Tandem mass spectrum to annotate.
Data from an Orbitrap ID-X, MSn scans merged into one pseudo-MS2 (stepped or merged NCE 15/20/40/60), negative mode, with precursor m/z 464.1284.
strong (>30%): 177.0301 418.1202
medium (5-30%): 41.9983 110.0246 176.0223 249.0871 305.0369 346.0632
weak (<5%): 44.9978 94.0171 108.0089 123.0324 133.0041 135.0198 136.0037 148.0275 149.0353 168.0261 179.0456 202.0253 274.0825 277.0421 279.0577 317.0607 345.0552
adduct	[M+HCOO]-
neutral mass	419.1293
precursor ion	C21H20F2N3O7-
fragments	418.1202 C20H18F2N3O5-, 249.0871 C12H13N2O4-, 177.0301 C8H5N2O3-
neutral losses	CH2O2 (formic acid from the adduct) to 418.1202
diagnostic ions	41.9983 = cyanate
formula	C20H19F2N3O5
rdbe	12
class	Pyridinecarboxylic acids and derivatives
groups	amide; lactam; benzene ring; pyridine; aryl fluoride
name	Dolutegravir
smiles	CC1CCOC2Cn3cc(C(=O)NCc4ccc(F)cc4F)c(=O)c(O)c3C(=O)N12
